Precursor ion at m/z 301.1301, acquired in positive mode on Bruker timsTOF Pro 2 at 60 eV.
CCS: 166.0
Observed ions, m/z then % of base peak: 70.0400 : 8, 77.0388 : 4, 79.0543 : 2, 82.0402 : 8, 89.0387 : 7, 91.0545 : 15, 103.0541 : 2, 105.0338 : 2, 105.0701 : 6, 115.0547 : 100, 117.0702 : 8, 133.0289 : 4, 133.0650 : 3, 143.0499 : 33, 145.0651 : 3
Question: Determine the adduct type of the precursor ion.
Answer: [M+H]+
Question: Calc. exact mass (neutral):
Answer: 300.1222
Question: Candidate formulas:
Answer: C12H17FN4O4 (-1.9 ppm), C15H16N4O3 (+1.9 ppm), C12H22F2O4S (+7.1 ppm), C15H16F4N2 (-7.1 ppm); 36 CHNOPSFCl formulas within 10 ppm
Question: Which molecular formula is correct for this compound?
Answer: C15H16N4O3
Question: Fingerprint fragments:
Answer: 91.0545 = benzyl/tropylium, 77.0388 = phenyl
Question: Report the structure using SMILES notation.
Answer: CN(Cc1nnc[nH]1)C(=O)C1(C)Cc2ccccc2C(=O)O1
